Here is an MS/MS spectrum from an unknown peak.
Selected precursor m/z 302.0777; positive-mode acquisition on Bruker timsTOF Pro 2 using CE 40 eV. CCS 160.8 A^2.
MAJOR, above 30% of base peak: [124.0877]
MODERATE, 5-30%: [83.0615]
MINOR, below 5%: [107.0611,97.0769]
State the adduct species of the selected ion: [M+H]+
Formula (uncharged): C12H13F2N3O2S
Which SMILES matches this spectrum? Cc1nn(C)c(NS(=O)(=O)c2cc(F)ccc2F)c1C
State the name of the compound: 2,5-difluoro-N-(1,3,4-trimethyl-1H-pyrazol-5-yl)benzene-1-sulfonamide
